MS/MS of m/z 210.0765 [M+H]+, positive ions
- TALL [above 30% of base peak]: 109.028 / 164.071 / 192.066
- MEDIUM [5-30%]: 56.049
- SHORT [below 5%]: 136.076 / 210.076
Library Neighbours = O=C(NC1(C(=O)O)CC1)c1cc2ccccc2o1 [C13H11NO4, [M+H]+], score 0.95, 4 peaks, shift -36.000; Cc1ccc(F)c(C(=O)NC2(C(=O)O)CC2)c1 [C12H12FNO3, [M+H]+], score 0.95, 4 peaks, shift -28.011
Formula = C10H11NO4
Precursor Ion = C10H12NO4+
Fragments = 192.066 C10H10NO3+, 164.071 C9H10NO2+, 109.028 C6H5O2+, 56.049 C3H6N+
Neutral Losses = H2O (water) to 192.066; CH2O2 (formic acid (or H2O + CO)) to 164.071
Smiles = Cc1ccoc1C(=O)NC1(C(=O)O)CC1
Instrument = Orbitrap ID-X
Collision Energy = NCE 20%
